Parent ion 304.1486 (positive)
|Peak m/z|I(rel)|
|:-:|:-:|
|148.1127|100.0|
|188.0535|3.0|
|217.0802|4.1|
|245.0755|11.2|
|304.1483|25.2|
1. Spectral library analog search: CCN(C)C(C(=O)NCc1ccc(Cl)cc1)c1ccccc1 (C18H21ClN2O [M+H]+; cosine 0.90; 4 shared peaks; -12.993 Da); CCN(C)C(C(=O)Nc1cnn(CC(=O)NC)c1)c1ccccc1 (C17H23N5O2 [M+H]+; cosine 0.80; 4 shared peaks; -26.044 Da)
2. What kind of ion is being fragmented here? [M+H]+
3. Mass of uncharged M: 303.1405
4. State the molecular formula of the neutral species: C16H21N3OS
5. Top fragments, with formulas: 245.0755 C13H13N2OS+; 217.0802 C12H13N2S+; 148.1127 C10H14N+
6. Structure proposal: CCN(C)C(C(=O)NCc1csc(C)n1)c1ccccc1
7. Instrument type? Bruker timsTOF Pro 2
8. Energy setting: 20 eV
9. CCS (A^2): 172.6
